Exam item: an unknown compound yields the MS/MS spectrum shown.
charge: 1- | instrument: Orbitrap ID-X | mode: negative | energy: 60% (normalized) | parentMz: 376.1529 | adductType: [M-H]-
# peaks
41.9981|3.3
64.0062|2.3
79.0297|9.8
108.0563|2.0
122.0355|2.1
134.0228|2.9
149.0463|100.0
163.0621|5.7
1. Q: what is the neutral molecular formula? C19H19N7O2
2. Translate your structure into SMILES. Cc1cc(NC(=O)Cn2cnc3c(cnn3C)c2=O)n(Cc2ccccc2)n1
